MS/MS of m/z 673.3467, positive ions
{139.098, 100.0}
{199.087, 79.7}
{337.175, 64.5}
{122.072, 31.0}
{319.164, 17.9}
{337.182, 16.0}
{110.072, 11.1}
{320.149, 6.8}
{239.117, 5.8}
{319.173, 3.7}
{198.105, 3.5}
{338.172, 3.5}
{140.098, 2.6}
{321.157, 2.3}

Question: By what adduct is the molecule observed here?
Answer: [2M+H]+
Question: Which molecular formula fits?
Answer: C18H20N6O
Question: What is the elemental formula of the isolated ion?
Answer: C36H41N12O2+
Question: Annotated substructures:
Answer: amide, benzene ring, pyrazole
Question: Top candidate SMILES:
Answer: C(=O)(NCc1nncn1C1CC1)c1cc(-c2ccc(C)cc2C)[nH]n1
Question: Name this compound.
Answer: N-[(4-cyclopropyl-4H-1,2,4-triazol-3-yl)methyl]-5-(2,4-dimethylphenyl)-1H-pyrazole-3-carboxamide
Question: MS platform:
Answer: Bruker timsTOF Pro 2
Question: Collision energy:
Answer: 60 eV
Question: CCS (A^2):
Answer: 268.0
